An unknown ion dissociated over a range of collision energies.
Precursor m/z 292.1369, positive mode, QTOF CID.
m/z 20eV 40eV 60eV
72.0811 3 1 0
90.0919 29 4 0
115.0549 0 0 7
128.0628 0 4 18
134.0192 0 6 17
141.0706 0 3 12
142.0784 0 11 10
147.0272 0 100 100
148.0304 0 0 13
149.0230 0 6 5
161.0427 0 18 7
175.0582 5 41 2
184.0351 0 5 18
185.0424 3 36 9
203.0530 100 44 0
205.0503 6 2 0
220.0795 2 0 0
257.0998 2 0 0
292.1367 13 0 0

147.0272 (C9H7S+) becomes the base peak at high energy, while 203.0530 (C12H11OS+) holds that role at low energy.
Ion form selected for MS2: [M+H]+. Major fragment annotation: 203.0530 C12H11OS+, 185.0424 C12H9S+, 184.0351 C12H8S+, 175.0582 C11H11S+, 161.0427 C10H9S+, 147.0272 C9H7S+, 134.0192 C8H6S+, 90.0919 C4H12NO+. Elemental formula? C16H21NO2S. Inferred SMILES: s1cc(CCCC(=O)NC(C)(C)CO)c2ccccc12.
